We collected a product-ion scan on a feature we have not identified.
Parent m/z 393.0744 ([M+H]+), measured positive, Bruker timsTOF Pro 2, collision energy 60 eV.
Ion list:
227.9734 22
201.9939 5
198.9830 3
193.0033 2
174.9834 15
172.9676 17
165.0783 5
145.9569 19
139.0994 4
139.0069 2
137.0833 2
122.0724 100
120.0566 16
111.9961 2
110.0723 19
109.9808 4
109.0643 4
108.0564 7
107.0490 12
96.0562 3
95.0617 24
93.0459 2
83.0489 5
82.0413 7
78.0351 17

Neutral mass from [M+H]+: 393.0744 - 1.0073 = 392.0671 Da.
Accurate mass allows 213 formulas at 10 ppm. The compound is C15H14Cl2N8O (+0.9 ppm, 12 rings plus double bonds).
Observed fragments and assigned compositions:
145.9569 C5H2Cl2N+, loss of C10H13N7O
110.0723 C5H8N3+, loss of C10H7Cl2N5O
95.0617 C5H7N2+, loss of C10H8Cl2N6O
82.0413 C3H4N3+, loss of C12H11Cl2N5O
78.0351 C5H4N+, loss of C10H11Cl2N7O
Annotated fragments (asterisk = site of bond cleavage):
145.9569 *c1ncc(Cl)cc1Cl
We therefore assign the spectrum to O=C(Nc1cnn(-c2ncc(Cl)cc2Cl)c1)N1CCC(c2nnc[nH]2)C1, a compound of formula C15H14Cl2N8O.
No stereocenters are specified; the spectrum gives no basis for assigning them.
